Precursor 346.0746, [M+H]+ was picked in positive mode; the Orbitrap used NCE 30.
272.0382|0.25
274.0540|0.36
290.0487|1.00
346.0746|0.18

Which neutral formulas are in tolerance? C15H17F2NO2S2 (+1.3 ppm), C17H13ClFN3O2 (-2.1 ppm), C10H18ClF5NO2P (-3.1 ppm), C18H8FN5O2 (+3.2 ppm), C18H17ClNO2P (-3.5 ppm); 47 CHNOPSFCl formulas within 5 ppm
Assigned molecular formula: C17H13ClFN3O2
PRECURSOR_FORMULA: C17H14ClFN3O2+
Q: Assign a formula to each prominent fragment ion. 290.0487 C14H10ClFN3O+; 274.0540 C14H10ClFN3+; 272.0382 C14H8ClFN3+
Which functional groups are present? ester, aniline nitrogen, benzene ring, pyrimidine, aryl fluoride, aryl chloride
Q: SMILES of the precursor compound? N(c1ccc(F)c(Cl)c1)c1nc(C(=O)OCC)nc2ccccc12
